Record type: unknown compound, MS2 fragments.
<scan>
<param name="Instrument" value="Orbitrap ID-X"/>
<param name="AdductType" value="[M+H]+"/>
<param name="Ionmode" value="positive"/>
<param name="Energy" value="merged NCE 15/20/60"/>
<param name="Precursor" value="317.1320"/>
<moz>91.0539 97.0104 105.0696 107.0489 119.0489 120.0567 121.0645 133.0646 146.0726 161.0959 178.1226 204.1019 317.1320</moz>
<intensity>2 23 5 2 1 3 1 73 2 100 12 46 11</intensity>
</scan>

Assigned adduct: [M+H]+. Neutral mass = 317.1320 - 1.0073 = 316.1247 Da.
Mass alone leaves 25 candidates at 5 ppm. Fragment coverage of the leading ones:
C8H22FN6O2PS +0.2 ppm, 96%
C17H20N2O2S +0.6 ppm, 100%
C14H21FN2O3S -3.1 ppm, 100%
C12H21ClN6S +3.3 ppm, 80%
C14H18F2N2O4 +4.0 ppm, 91%
Tie-break: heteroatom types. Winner C17H20N2O2S (+0.6 ppm, RDBE 9); runner-up C14H21FN2O3S needs more element kinds.
Fragment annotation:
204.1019 C12H14NO2+, loss of C5H7NS
178.1226 C11H16NO+, loss of C6H5NOS
161.0959 C11H13O+, loss of C6H8N2OS
133.0646 C9H9O+, loss of C8H12N2OS
97.0104 C5H5S+, loss of C12H16N2O2
Spectrum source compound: CC(Cc1ccc2c(c1)CCO2)NC(=O)NCc1cccs1, C17H20N2O2S.
